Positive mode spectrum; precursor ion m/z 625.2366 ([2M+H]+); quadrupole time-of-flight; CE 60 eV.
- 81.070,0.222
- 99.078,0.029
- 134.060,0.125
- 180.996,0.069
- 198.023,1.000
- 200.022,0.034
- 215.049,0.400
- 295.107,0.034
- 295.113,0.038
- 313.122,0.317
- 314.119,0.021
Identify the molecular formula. C14H20N2O4S. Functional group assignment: amide; sulfonamide; benzene ring. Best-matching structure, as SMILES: Cc1ccc(S(N)(=O)=O)c(C(=O)NC2CCCOCC2)c1.
